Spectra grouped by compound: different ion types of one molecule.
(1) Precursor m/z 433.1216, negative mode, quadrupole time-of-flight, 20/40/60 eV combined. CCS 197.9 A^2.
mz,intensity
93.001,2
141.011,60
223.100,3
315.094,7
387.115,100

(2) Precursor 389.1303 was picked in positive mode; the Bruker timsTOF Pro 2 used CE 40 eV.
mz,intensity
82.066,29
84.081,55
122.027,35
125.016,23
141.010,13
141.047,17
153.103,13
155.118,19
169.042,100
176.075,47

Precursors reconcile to 388.1234 from 433.1216 as [M+HCOO]-; 388.1230 from 389.1303 as [M+H]+.
{"formula": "C17H25ClN2O4S", "fragments": "from the [M+H]+ precursor, 176.075 C7H14NO2S+; 169.042 C9H10ClO+; 122.027 C3H8NO2S+; 84.081 C5H10N+; 82.066 C5H8N+", "smiles": "CCS(=O)(=O)N1CCC(NC(=O)C(C)Oc2ccc(Cl)cc2C)CC1"}
